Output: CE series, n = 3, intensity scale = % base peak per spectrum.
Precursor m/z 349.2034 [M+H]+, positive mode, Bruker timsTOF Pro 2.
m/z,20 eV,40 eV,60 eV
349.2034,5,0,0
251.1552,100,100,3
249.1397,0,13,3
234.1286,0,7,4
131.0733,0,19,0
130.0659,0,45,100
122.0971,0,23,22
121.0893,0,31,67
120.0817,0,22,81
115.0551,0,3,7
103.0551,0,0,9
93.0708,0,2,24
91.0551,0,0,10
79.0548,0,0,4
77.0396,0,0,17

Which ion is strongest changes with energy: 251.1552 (C17H19N2+) at the low end, 130.0659 (C9H8N+) at the high end.
{"fragments": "251.1552 C17H19N2+, 249.1397 C17H17N2+, 131.0733 C9H9N+, 130.0659 C9H8N+, 122.0971 C8H12N+, 121.0893 C8H11N+, 120.0817 C8H10N+, 93.0708 C7H9+", "formula": "C21H24N4O", "smiles": "CCc1nnc(C2Cc3ccccc3CN2Cc2cc(C)cc(C)n2)o1"}
